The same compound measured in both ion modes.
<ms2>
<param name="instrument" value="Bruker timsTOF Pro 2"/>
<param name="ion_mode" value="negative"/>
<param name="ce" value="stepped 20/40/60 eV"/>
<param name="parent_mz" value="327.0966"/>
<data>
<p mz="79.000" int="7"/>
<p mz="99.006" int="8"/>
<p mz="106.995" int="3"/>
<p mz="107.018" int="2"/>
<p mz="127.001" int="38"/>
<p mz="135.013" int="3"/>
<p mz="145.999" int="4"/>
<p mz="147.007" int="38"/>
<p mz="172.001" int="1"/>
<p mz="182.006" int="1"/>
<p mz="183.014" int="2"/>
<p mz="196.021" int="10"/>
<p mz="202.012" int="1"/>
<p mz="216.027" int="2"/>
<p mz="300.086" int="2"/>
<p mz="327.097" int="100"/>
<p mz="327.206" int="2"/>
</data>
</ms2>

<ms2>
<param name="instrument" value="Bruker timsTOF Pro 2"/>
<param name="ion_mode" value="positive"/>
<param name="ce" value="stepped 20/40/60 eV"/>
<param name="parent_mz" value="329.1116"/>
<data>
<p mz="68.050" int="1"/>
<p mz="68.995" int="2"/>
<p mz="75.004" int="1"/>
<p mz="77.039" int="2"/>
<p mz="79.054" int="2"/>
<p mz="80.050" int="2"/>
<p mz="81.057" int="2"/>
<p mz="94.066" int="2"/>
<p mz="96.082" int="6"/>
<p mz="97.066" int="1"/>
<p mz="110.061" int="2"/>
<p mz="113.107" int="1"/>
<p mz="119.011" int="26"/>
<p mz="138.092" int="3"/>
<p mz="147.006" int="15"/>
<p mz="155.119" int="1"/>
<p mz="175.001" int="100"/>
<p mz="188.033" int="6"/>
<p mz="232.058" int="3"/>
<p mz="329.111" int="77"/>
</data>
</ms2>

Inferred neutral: 328.1039 from 327.0966 as [M-H]-; 328.1043 from 329.1116 as [M+H]+
formula: C15H15F3N2O3
fragments: from the [M+H]+ precursor, 188.033 C8H5F3NO+, 175.001 C7H2F3O2+, 147.006 C6H2F3O+, 119.011 C5H2F3+, 96.082 C6H10N+
smiles: C(CNC(=O)c1cc(F)c(F)c(O)c1F)Cc1c(C)noc1C
